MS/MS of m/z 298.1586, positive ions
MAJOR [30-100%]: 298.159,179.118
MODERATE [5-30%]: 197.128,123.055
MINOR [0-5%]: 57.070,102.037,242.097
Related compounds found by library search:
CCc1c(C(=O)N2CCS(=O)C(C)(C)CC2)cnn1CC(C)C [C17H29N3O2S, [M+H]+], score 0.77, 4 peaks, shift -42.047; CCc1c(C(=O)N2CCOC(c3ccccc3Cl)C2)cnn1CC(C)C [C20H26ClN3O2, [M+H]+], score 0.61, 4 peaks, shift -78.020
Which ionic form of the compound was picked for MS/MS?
[M+H]+
Give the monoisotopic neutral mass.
297.1511
Neutral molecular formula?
C14H23N3O2S
Interpret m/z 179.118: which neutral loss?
C4H9NOS
Report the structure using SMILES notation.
c1(C(=O)N2CC[S+]([O-])CC2)cnn(CC(C)C)c1CC
Best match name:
4-[5-ethyl-1-(2-methylpropyl)-1H-pyrazole-4-carbonyl]-1lambda4-thiomorpholin-1-one
Instrument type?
Orbitrap ID-X
Which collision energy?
NCE 20
